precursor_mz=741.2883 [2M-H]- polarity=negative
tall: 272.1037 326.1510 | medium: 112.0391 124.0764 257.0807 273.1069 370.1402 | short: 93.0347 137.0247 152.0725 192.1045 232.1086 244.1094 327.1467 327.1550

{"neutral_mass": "371.1481", "formula": "C19H21N3O5", "fragments": "370.1402 C19H20N3O5-; 326.1510 C18H20N3O3-; 232.1086 C12H14N3O2-; 137.0247 C7H5O3-; 124.0764 C7H10NO-; 112.0391 C5H6NO2-", "groups": "carboxylic acid; amide; lactam; pyridine; furan", "smiles": "Cc1oc(CN(C)C(=O)C2CC(=O)N(Cc3ccccn3)C2)cc1C(=O)O", "instrument": "Bruker timsTOF Pro 2", "collision_energy": "60 eV", "ccs": "263.6"}
